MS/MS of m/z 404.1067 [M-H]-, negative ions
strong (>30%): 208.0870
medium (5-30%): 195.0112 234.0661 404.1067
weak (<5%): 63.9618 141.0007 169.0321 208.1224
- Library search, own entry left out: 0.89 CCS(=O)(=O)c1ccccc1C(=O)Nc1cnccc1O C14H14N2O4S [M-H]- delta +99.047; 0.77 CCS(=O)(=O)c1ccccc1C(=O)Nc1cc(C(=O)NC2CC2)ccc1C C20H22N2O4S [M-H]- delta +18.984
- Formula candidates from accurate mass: C14H15N9O6 (-1.4 ppm), C22H19N3O3S (-1.8 ppm), C14H27Cl2FN3O3P (-2.8 ppm), C18H21ClN5O2P (+4.5 ppm); 87 CHNOPSFCl formulas within 5 ppm
- So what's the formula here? C22H19N3O3S
- Substructures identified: amide; sulfone; benzene ring; imidazole
- Identify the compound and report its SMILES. c1(NC(=O)c2ccccc2S(=O)(=O)CC)ccccc1-c1nc2ccccc2[nH]1
- Which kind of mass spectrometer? Orbitrap ID-X
- Collision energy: NCE 30%
